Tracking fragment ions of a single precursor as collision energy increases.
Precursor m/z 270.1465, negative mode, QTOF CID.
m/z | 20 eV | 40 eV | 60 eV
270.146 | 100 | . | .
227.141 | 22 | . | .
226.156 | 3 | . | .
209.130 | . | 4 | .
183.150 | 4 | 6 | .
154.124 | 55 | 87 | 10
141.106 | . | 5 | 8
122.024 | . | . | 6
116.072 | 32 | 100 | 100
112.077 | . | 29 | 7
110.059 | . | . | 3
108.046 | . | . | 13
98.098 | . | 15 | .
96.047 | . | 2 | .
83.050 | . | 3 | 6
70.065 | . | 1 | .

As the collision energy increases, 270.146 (C12H20N3O4-) gives way to 116.072 (C5H10NO2-) as the dominant ion.
ADDUCT: [M-H]-
FORMULA: C12H21N3O4
SMILES: C1CCN(C(N)=O)CC1C(=O)N(CC(=O)O)C(C)C
NAME: 2-[1-(1-carbamoylpiperidin-3-yl)-N-(propan-2-yl)formamido]acetic acid
